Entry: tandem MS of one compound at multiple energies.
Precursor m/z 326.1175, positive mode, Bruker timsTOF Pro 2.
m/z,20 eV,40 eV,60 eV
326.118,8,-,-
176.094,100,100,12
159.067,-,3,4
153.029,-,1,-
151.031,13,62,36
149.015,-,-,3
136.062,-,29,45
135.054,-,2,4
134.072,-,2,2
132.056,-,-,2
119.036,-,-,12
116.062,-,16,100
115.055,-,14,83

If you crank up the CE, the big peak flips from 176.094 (C8H10N5+) to 116.062 (C9H8+).
Which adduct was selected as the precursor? [M+H]+. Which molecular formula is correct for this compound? C17H16ClN5. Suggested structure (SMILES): Clc1ccc2c(c1)CCC2Nc1ncnc2c1ncn2C1CC1.
